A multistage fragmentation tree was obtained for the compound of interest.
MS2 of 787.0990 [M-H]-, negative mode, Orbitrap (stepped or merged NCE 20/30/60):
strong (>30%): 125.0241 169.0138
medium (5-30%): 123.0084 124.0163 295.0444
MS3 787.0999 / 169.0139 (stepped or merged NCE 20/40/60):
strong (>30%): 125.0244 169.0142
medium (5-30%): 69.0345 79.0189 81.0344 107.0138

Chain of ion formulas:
C34H27O22-, minus C27H22O17 gives C7H5O5-
1. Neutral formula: C34H28O22
2. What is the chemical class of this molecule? Tannins
3. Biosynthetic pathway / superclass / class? Shikimates and Phenylpropanoids; Phenolic acids (C6-C1); Gallotannins
4. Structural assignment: O=C(OCC1OC(OC(=O)c2cc(O)c(O)c(O)c2)C(OC(=O)c2cc(O)c(O)c(O)c2)C(O)C1OC(=O)c1cc(O)c(O)c(O)c1)c1cc(O)c(O)c(O)c1
5. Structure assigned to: 1,2,4,6-tetragalloylglucose
6. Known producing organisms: Punica granatum, Phyllanthus niruri, Phyllanthus emblica
